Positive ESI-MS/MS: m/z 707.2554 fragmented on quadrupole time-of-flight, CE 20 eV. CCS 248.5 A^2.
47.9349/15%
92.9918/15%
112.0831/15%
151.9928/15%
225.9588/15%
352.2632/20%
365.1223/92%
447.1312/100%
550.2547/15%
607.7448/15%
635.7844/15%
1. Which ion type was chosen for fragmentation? [2M+Na]+
2. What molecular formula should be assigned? C17H18N4O4
3. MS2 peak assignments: 365.1223 C17H18N4NaO4+
4. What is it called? 2-methyl-N-[(3S,4S)-4-[(1-methyl-1H-pyrazol-4-yl)oxy]oxolan-3-yl]-1,3-benzoxazole-6-carboxamide
5. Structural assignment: Cc1nc2ccc(C(=O)NC3COCC3Oc3cnn(C)c3)cc2o1
